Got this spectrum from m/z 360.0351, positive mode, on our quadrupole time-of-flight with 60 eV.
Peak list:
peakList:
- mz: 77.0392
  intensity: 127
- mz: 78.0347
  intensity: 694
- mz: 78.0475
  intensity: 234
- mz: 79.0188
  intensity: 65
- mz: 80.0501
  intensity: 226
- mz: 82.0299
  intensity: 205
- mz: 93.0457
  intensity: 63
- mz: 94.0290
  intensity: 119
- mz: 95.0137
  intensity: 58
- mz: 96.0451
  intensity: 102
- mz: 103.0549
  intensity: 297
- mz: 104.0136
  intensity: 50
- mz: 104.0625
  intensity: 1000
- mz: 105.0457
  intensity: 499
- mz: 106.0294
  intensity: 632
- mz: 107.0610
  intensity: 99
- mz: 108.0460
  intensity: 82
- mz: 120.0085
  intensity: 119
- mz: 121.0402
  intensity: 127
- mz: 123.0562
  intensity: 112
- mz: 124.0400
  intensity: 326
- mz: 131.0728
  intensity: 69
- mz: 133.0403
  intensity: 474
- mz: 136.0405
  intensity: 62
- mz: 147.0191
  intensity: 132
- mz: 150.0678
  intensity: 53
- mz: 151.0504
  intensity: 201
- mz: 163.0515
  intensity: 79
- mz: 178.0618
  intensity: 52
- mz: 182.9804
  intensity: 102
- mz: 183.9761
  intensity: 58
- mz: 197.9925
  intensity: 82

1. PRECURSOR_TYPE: [M+H]+
2. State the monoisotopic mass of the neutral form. 359.0269
3. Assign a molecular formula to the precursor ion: C16H15BrN3O2+
4. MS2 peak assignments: 133.0403 C7H5N2O+; 105.0457 C6H5N2+; 104.0625 C8H8+; 103.0549 C8H7+; 78.0475 C6H6+
5. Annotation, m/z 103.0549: C8H7+
6. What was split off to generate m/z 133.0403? C9H10BrNO
7. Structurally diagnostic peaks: 77.0392 = phenyl
8. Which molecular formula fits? C16H14BrN3O2
9. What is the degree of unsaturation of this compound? 11
10. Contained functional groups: amide, benzene ring, pyridine, aryl bromide
11. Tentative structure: N(C(=O)c1cnc2onc(C)c2c1)C(C)c1cccc(Br)c1
